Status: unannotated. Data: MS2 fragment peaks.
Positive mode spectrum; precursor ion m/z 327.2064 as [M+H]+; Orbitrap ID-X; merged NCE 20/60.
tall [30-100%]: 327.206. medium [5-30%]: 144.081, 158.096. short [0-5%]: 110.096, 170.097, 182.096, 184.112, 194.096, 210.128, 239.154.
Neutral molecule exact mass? 326.1994. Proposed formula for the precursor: C20H27N2O2+. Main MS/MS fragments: 210.128 C15H16N+, 158.096 C11H12N+, 144.081 C10H10N+. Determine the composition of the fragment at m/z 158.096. C11H12N+. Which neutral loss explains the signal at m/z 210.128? C5H11NO2. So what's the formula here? C20H26N2O2. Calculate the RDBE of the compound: 9. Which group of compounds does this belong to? Ajmaline-sarpagine alkaloids. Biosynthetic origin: Alkaloids > Tryptophan alkaloids > Corynanthe type. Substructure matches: alcohol; tertiary amine; aniline nitrogen; benzene ring; piperidine. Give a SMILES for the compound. C12CC3C(CC)C(O)N1C1CC4(c5ccccc5N(C)C24)C(O)C31. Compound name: ajmaline. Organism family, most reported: Apocynaceae.
